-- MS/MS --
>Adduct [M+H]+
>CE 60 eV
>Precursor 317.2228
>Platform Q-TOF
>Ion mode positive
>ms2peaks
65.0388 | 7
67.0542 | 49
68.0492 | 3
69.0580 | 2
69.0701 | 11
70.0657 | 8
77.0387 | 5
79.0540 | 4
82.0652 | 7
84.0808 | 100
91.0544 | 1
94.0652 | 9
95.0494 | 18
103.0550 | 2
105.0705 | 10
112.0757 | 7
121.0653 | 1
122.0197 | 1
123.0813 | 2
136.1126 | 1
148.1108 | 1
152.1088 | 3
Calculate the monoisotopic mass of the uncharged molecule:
316.2151
Top-ranked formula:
C19H28N2O2
Q: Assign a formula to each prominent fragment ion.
105.0705 C8H9+; 95.0494 C6H7O+; 94.0652 C6H8N+; 84.0808 C5H10N+; 70.0657 C4H8N+; 69.0701 C5H9+; 67.0542 C5H7+; 65.0388 C5H5+
Connectivity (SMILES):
Cc1cccc(C)c1OC1CCN(C(=O)C2CCCC2N)CC1
